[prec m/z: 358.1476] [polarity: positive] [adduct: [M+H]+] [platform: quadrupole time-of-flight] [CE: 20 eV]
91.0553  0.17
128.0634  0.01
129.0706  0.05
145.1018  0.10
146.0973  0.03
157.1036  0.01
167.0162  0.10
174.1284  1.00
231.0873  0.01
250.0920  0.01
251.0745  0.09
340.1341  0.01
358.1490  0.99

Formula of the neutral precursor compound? C20H23NO3S
Functional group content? amide; alcohol; benzene ring; thiophene
Translate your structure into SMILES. O=C(c1cc2c(s1)CCOC2)N(Cc1ccccc1)CC1(CO)CC1
